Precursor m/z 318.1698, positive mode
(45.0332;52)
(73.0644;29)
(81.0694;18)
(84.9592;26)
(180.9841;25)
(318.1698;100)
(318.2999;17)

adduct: [M+H-H2O]+
formula: C18H25NO5
groups: carboxylic acid; amide; benzene ring
smiles: CCOCCOc1cccc(NC(=O)C2CCCCC2C(=O)O)c1
instrument: Orbitrap ID-X
collision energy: NCE 20/30/60 merged
